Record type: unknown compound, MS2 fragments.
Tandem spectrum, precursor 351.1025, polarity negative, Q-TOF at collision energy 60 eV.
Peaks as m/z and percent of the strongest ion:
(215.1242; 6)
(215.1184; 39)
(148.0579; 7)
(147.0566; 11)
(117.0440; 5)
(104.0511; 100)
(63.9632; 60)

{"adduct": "[M-H]-", "neutral_mass": "352.1093", "fragments": "215.1184 C13H15N2O-, 147.0566 C8H7N2O-, 117.0440 C7H5N2-, 104.0511 C7H6N-, 63.9632 O2S-", "formula": "C16H20N2O5S", "groups": "carboxylic acid; amide; aniline nitrogen; sulfonamide; benzene ring; pyrrolidine", "smiles": "CC1(C(=O)O)CCN(C(=O)c2ccc(N3CCCS3(=O)=O)cc2)C1"}
